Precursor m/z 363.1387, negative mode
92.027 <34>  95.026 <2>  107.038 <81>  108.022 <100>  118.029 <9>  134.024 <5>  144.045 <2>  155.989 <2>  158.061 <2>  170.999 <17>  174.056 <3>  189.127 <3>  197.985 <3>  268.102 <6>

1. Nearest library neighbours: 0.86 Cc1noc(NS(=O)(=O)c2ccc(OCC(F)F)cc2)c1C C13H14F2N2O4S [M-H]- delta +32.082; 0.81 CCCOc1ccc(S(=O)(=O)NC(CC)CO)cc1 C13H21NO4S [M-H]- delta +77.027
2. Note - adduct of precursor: [M-H]-
3. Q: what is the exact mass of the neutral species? 364.1457
4. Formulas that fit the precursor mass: C18H24N2O4S (+0.8 ppm), C9H23F3N8S2 (+5.6 ppm), C16H27ClFN2O2P (-6.3 ppm); 91 CHNOPSFCl formulas within 10 ppm
5. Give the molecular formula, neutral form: C18H24N2O4S
6. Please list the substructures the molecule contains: sulfonamide, benzene ring
7. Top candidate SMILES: O=S(=O)(Nc1onc(C)c1C)c1ccc(OCC2CCCCC2)cc1
8. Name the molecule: 4-(cyclohexylmethoxy)-N-(3,4-dimethyl-1,2-oxazol-5-yl)benzene-1-sulfonamide
9. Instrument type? Bruker timsTOF Pro 2
10. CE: 60 eV
11. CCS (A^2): 198.4
